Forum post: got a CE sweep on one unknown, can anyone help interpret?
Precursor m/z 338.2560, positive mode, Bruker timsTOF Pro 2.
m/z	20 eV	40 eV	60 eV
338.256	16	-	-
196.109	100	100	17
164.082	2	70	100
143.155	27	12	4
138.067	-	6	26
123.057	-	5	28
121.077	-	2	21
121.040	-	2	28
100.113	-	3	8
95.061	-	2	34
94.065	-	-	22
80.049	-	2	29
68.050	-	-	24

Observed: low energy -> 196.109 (C9H14N3O2+) base peak; high energy -> 164.082 (C8H10N3O+) base peak.
1. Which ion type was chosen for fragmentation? [M+H]+
2. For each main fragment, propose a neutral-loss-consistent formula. 196.109 C9H14N3O2+, 164.082 C8H10N3O+, 143.155 C8H19N2+, 138.067 C6H8N3O+, 123.057 C6H7N2O+, 121.077 C7H9N2+, 121.040 C6H5N2O+, 95.061 C5H7N2+
3. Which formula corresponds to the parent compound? C17H31N5O2
4. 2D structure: COCCn1nc(C)c(NC(=O)N2CCN(C)CC2C(C)C)c1C
5. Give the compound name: N-[1-(2-methoxyethyl)-3,5-dimethyl-1H-pyrazol-4-yl]-4-methyl-2-(propan-2-yl)piperazine-1-carboxamide
